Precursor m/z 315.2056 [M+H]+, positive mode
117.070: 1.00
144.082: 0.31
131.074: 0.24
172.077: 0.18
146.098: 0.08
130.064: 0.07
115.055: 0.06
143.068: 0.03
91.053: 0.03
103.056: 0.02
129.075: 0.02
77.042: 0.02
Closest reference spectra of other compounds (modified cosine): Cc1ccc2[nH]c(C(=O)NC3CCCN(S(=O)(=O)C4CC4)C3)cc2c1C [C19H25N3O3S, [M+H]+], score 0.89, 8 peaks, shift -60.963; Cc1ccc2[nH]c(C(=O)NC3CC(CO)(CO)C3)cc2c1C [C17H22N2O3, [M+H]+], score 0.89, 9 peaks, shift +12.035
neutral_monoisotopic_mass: 314.1994
Formulas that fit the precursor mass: C19H26N2O2 (-3.5 ppm), C10H28FN6O2P (-3.9 ppm), C9H27FN8OS (-9.3 ppm); 19 CHNOPSFCl formulas within 10 ppm
Formula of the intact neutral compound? C19H26N2O2
Which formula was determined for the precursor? C19H27N2O2+
Major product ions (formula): 172.077 C11H10NO+; 146.098 C10H12N+; 144.082 C10H10N+; 131.074 C9H9N+; 130.064 C9H8N+; 115.055 C9H7+
Enter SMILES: Cc1ccc2[nH]c(C(=O)NCCCC3CCCCO3)cc2c1C
Instrument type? Bruker timsTOF Pro 2
Energy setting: 60 eV
CCS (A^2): 183.3
